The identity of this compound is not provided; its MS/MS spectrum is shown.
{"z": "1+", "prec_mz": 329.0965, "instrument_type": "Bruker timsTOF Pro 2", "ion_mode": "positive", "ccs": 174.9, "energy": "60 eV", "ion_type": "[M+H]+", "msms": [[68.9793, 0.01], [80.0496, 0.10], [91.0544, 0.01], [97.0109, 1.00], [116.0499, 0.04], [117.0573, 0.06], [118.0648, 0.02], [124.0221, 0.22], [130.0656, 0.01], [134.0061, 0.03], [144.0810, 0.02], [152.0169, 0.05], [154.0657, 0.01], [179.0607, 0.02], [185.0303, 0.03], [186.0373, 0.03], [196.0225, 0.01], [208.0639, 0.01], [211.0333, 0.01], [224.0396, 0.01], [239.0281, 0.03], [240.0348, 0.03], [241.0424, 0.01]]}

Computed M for [M+H]+: 329.0965 - 1.0073 = 328.0892
Elemental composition C17H16N2O3S (+3.2 ppm, RDBE 11), picked from 79 formulas within 10 ppm.
Fragment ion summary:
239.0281 C13H7N2OS+, loss of C4H10O2
152.0169 C7H6NOS+, loss of C10H11NO2
124.0221 C6H6NS+, loss of C11H11NO3
117.0573 C8H7N+, loss of C9H10NO3S
116.0499 C8H6N+, loss of C9H11NO3S
Substructures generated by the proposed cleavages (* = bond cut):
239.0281 *c1ccccc1N(*)C(=O)c1scnc1C1CC1
152.0169 *C(=O)c1scnc1C1CC1
124.0221 *c1scnc1C1CC1
117.0573 *C1CN(*)c2ccccc21
So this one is methyl 1-(4-cyclopropyl-1,3-thiazole-5-carbonyl)-2,3-dihydro-1H-indole-3-carboxylate, C17H16N2O3S, with SMILES COC(=O)C1CN(C(=O)c2scnc2C2CC2)c2ccccc21.
